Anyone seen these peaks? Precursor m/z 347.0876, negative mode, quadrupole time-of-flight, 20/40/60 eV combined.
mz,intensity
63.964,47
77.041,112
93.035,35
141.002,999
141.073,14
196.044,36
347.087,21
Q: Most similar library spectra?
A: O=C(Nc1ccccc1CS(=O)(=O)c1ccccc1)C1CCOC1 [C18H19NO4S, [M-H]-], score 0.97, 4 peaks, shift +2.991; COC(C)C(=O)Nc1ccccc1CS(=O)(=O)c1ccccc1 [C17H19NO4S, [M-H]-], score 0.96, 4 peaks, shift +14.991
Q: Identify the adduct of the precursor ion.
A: [M-H]-
Q: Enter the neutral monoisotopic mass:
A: 348.0944
Q: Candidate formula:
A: C17H17FN2O3S
Q: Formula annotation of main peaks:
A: 196.044 C9H10NO2S-, 141.002 C6H5O2S-, 63.964 O2S-
Q: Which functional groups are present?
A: amide, sulfonamide, benzene ring, aryl fluoride
Q: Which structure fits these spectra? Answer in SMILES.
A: C=CCN(CC(=O)Nc1cccc(F)c1)S(=O)(=O)c1ccccc1
